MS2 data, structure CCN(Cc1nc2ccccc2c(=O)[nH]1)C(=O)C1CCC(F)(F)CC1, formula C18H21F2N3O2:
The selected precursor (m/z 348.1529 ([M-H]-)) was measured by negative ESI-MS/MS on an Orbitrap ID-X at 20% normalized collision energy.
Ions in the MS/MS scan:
202.0988:65[C11H12N3O-] 280.0941:8 302.0761:8 348.1528:100[C18H20F2N3O2-]
